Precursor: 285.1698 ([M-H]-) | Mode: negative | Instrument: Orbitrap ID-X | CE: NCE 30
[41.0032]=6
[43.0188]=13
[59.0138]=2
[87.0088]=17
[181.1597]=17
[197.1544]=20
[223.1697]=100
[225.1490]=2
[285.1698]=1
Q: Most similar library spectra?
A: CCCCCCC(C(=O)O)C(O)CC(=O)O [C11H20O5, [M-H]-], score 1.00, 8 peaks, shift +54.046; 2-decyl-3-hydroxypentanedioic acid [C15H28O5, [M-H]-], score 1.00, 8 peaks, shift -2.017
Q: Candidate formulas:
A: C8H23FN6O4 (+2.1 ppm), C9H19FN10 (-2.6 ppm), C15H26O5 (-3.3 ppm), C11H22F4N4 (-3.4 ppm); 5 CHNOPSFCl formulas within 5 ppm
Q: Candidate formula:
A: C15H26O5
Q: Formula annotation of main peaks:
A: 223.1697 C14H23O2-; 197.1544 C12H21O2-; 181.1597 C12H21O-; 87.0088 C3H3O3-; 43.0188 C2H3O-; 41.0032 C2HO-
Q: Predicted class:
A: Lipids and lipid-like molecules > Fatty Acyls > Fatty acids and conjugates
Q: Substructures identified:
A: carboxylic acid, alcohol
Q: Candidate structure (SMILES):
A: CCCCCC=CCCCC(C(=O)O)C(O)CC(=O)O
